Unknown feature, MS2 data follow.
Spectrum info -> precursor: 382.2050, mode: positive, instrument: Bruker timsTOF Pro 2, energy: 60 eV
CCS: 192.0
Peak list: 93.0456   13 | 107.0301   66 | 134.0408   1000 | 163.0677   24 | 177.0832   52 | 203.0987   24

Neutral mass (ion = [M+H]+): 382.2050 - 1.0073 = 381.1977 Da.
10 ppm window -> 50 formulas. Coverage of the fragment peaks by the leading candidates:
C18H25F2N5O2 +0.2 ppm, 100%
C19H29FN3O2P -1.1 ppm, 100%
C20H29ClFN3O -1.6 ppm, 100%
C21H24FN5O +3.2 ppm, 100%
C18H28FN5OS -5.6 ppm, 100%
Coverage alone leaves C21H24FN5O and C18H25F2N5O2 tied. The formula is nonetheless C21H24FN5O (+3.2 ppm, RDBE 12).
The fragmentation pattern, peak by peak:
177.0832 C10H10FN2+, loss of C11H15N3O
134.0408 C8H5FN+, loss of C13H20N4O
107.0301 C7H4F+, loss of C14H21N5O
Structural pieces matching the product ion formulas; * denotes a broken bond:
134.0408 *Cc1ccc(F)cc1C#N
107.0301 *Cc1ccc(F)cc1*
With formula C21H24FN5O, the structure that explains the spectrum is CC(=O)N(Cc1cncnc1)C1CCCN(Cc2ccc(F)cc2C#N)CC1.
